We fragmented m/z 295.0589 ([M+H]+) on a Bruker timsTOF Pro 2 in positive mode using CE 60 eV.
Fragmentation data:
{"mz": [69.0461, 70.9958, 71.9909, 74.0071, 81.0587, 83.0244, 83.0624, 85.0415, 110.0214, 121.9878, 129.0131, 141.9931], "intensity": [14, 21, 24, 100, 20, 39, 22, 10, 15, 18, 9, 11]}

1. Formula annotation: C8H9F3N6OS
2. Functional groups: thioether; trifluoromethyl
3. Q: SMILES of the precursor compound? n1nnc(SC(C)c2nc(C)no2)n1CC(F)(F)F
